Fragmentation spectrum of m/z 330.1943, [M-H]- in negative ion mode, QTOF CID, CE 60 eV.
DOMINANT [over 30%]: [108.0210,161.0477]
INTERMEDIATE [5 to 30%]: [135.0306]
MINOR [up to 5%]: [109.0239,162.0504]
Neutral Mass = 331.2008
Precursor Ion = C17H24N5O2-
Fragments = 161.0477 C7H5N4O-; 135.0306 C5H3N4O-
Formula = C17H25N5O2
Rdbe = 8
Groups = amide
Smiles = CC(NC(=O)CCCC1CCCCC1)c1nnc2c(=O)[nH]ccn12
